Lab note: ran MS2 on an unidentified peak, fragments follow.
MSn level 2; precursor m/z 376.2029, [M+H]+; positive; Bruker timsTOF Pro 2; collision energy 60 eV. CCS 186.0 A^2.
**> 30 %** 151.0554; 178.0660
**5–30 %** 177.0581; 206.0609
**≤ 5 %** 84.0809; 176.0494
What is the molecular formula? C23H25N3O2
Can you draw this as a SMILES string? O=C(NC1CCN(C(=O)C(C)C)CC1)c1ccccc1-c1ccccc1C#N
